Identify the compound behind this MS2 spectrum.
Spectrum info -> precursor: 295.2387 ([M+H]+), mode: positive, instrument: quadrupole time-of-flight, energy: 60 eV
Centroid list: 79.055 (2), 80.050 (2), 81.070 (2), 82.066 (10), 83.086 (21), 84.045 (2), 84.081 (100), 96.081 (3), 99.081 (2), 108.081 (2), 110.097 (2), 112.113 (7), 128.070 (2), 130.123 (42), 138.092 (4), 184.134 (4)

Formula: C17H30N2O2
Smiles: C1CN(C(=O)C2CN(C3CCCCC3)C2)CC1COCC
Name: 1-(1-cyclohexylazetidine-3-carbonyl)-3-(ethoxymethyl)pyrrolidine
